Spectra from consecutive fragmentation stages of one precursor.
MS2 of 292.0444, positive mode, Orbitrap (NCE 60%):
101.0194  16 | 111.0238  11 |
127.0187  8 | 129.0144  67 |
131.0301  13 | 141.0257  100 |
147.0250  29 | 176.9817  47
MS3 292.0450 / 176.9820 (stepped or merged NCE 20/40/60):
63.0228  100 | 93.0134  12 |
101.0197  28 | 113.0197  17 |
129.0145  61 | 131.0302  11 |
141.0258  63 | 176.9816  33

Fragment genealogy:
C11H12F2NO4S+, minus C5H9NO2 gives C6H3F2O2S+
Adduct	[M+H]+
Formula	C11H11F2NO4S
Smiles	O=C(O)C1CCCN1S(=O)(=O)c1c(F)cccc1F
Name	(2R)-1-(2,6-difluorobenzenesulfonyl)pyrrolidine-2-carboxylic acid
